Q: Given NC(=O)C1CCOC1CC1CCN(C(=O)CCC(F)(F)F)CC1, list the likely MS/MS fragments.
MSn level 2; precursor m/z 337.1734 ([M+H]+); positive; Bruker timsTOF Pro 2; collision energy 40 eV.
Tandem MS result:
196.1338 (100), 178.1234 (16), 168.1389 (9, C10H18NO+), 150.1278 (8, C10H16N+), 133.1017 (13, C10H13+), 110.0972 (19, C7H12N+), 105.0704 (8, C8H9+), 82.0654 (13, C5H8N+)
